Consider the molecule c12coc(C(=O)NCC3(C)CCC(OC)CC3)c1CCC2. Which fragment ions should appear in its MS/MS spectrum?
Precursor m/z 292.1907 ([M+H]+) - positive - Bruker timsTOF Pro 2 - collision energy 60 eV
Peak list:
MINOR (<5%): 81.072
INTERMEDIATE (5-30%): 77.040, 79.056
DOMINANT (>30%): 135.045
CCS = 170.6
